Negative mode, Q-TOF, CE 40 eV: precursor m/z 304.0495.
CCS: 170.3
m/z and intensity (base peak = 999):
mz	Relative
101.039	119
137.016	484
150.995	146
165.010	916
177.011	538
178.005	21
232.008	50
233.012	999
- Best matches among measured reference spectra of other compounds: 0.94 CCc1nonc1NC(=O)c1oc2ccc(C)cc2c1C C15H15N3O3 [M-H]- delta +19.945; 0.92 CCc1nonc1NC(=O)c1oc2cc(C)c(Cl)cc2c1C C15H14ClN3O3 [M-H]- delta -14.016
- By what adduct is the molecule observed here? [M-H]-
- So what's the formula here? C14H12ClN3O3
- Annotate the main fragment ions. 177.011 C10H6ClO-, 165.010 C9H6ClO-, 150.995 C8H4ClO-, 137.016 C8H6Cl-, 101.039 C8H5-
- Resolved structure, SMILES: CCc1nonc1NC(=O)c1oc2ccc(Cl)cc2c1C
